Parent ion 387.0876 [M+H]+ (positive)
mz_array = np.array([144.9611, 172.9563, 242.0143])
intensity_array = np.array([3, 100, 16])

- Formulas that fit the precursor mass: C17H20Cl2N2O4 (+0.8 ppm), C10H17Cl2F5N6 (-2.2 ppm), C14H19F4N2O2PS (-9.8 ppm); 191 CHNOPSFCl formulas within 10 ppm
- Identify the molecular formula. C17H20Cl2N2O4
- SMILES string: CCC(CNC(=O)C1CCCN1C(=O)c1cc(Cl)cc(Cl)c1)C(=O)O
- Can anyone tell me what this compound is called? 2-({[1-(3,5-dichlorobenzoyl)pyrrolidin-2-yl]formamido}methyl)butanoic acid
- MS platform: Bruker timsTOF Pro 2
- Which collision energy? 40 eV
- Collision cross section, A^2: 193.1
